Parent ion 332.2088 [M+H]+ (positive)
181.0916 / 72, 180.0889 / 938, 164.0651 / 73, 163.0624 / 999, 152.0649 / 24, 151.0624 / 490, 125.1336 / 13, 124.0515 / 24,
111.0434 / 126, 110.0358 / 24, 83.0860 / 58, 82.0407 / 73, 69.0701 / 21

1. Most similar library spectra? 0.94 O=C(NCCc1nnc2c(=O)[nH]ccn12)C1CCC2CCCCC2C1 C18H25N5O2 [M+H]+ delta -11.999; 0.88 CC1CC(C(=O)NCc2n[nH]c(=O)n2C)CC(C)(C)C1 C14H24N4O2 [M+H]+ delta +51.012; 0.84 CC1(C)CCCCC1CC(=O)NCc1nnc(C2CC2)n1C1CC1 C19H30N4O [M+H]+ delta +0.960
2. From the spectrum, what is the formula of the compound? C17H25N5O2
3. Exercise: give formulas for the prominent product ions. 180.0889 C7H10N5O+, 163.0624 C7H7N4O+, 151.0624 C6H7N4O+
4. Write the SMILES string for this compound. CC(C)C1CCC(C(=O)NCCc2nnc3c(=O)[nH]ccn23)CC1
5. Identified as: (1r,4r)-N-(2-{8-oxo-7H,8H-[1,2,4]triazolo[4,3-a]pyrazin-3-yl}ethyl)-4-(propan-2-yl)cyclohexane-1-carboxamide
6. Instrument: Bruker timsTOF Pro 2
7. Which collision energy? 40 eV
8. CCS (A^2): 190.6
